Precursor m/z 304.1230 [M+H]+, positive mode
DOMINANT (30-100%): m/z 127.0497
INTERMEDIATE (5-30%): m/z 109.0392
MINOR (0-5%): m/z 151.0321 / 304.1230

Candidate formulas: C14H23ClNO2P (+0.8 ppm), C14H17N5OS (+1.1 ppm), C10H22FNO6S (+1.8 ppm), C11H18FN5O2S (-2.6 ppm), C9H21NO10 (-2.7 ppm); 19 CHNOPSFCl formulas within 5 ppm. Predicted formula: C14H17N5OS. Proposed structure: c1csc(N2CC3CN(C(=O)c4cn(C)cn4)CC3C2)n1. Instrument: Orbitrap ID-X. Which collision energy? 45% (normalized).
